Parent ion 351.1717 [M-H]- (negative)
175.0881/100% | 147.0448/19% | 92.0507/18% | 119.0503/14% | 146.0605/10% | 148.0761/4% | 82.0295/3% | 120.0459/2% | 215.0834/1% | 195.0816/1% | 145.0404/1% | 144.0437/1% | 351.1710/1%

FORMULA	C21H24N2O3
SMILES	C(CC(=O)Nc1cccc(C(=O)NC2CC2)c1)c1ccccc1OCC
INSTRUMENT	Bruker timsTOF Pro 2
COLLISION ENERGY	40 eV
CCS	193.9
